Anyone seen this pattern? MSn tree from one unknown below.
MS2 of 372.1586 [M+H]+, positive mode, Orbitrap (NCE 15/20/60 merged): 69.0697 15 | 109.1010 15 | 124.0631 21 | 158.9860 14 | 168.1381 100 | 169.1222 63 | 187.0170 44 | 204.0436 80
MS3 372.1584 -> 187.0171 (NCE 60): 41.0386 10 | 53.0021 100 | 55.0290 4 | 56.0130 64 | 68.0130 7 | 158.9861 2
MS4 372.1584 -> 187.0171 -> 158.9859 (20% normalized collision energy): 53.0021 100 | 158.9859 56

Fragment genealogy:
C16H26N3O5S+ -(C10H19NO2)-> C6H7N2O3S+ -(C2H4)-> C4H3N2O3S+
Q: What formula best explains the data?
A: C16H25N3O5S
Q: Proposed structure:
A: c1(S(=O)(=O)NC(=O)CC2CCOC(C(C)C)C2)cnn2c1OCCC2
